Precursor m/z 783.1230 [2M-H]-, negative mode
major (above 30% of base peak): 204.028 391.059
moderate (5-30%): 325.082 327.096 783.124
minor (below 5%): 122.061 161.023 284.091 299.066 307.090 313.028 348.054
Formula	C15H15F3N2O5S
Smiles	NC(=O)C1CCS(=O)(=O)C12CN(C(=O)c1ccc(C(F)(F)F)c(O)c1)C2
Instrument	Bruker timsTOF Pro 2
Collision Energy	stepped 20/40/60 eV
Ccs	243.5
